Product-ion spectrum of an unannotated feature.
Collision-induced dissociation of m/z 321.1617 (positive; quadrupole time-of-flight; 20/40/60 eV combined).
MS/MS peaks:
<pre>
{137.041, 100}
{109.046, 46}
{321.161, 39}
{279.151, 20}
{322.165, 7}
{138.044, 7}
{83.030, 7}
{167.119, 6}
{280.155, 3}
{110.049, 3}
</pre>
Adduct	[M+H]+
Formula	C17H21FN2O3
Smiles	CC(=O)N1CCOC2CCN(C(=O)c3ccc(F)c(C)c3)CC21
